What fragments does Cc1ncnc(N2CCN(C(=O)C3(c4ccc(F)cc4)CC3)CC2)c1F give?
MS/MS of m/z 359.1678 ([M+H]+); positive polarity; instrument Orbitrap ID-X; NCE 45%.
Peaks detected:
	(70.065 | 18) "C4H8N+"
	(115.054 | 5) "C9H7+"
	(135.060 | 100) "C9H8F+"
	(154.077 | 12) "C7H9FN3+"
	(161.076 | 10)
	(204.082 | 5) "C12H11FNO+"
	(232.113 | 88) "C14H15FNO+"
	(359.167 | 29) "C19H21F2N4O+"
